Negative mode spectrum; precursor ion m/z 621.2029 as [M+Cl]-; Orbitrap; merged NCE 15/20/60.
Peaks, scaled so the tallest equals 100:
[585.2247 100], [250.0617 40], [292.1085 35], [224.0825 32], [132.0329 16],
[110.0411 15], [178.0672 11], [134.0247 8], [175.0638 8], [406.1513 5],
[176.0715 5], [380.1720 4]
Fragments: 585.2247 C31H30FN6O5-; 224.0825 C13H10N3O-; 110.0411 C6H5FN-
Formula: C31H31FN6O5
Groups: amide, tertiary amine, benzene ring, pyridine, morpholine, aryl fluoride
Name: Tyrosine kinase inhibitor
Smiles: O=C(NCCN1CCOCC1)c1cc2c(Oc3ccc(NC(=O)C4(C(=O)Nc5ccc(F)cc5)CC4)cc3)ccnc2[nH]1
